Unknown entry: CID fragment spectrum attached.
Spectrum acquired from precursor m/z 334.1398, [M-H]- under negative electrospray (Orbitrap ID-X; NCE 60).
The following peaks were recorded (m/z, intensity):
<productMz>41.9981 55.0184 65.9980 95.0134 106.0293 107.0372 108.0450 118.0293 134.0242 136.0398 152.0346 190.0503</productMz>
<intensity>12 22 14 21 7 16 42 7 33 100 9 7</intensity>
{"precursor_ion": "C16H20N3O5-", "formula": "C16H21N3O5", "smiles": "CC(C(=O)Nc1ccc2c(c1)OCO2)N1CCCC(O)(C(N)=O)C1"}
